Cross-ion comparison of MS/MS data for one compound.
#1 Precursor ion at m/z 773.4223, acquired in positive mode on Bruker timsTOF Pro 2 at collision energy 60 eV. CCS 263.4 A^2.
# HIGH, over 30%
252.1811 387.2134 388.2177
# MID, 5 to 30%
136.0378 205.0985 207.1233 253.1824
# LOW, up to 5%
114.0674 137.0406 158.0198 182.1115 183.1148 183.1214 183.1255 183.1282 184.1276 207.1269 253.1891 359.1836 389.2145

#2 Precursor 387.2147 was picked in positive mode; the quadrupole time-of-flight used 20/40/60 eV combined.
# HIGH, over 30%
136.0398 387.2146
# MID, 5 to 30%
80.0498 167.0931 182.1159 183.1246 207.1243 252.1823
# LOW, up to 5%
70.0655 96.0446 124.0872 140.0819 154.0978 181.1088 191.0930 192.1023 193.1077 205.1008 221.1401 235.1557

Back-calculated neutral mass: 386.2075 from 773.4223 as [2M+H]+, 386.2074 from 387.2147 as [M+H]+.
What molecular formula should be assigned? C19H26N6O3. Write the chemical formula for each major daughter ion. from the [M+H]+ precursor, 252.1823 C12H22N5O+; 207.1243 C10H15N4O+; 183.1246 C8H15N4O+; 136.0398 C7H6NO2+; 80.0498 C5H6N+. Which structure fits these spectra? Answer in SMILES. Cc1ccnc(O)c1C(=O)N1CCC(N(C)Cc2cc(=O)[nH]c(N(C)C)n2)C1.
